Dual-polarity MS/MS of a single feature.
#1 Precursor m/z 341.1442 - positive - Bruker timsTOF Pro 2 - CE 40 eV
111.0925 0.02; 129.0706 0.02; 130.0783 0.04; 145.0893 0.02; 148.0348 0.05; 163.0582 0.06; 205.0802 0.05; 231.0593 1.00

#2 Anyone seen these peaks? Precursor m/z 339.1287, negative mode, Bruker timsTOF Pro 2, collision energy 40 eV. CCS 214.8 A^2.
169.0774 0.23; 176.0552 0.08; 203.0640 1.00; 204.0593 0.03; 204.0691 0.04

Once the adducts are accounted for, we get 340.1369 from 341.1442 as [M+H]+, 340.1360 from 339.1287 as [M-H]-.
Q: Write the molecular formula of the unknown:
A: C18H20N4OS
Q: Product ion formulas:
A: from the [M+H]+ precursor, 231.0593 C12H11N2OS+; 205.0802 C11H13N2S+
Q: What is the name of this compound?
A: 3-[5-(2,4-dimethylphenyl)-1,3-thiazol-2-yl]-1-[2-(1H-pyrrol-1-yl)ethyl]urea
Q: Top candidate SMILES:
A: Cc1ccc(-c2cnc(NC(=O)NCCn3cccc3)s2)c(C)c1
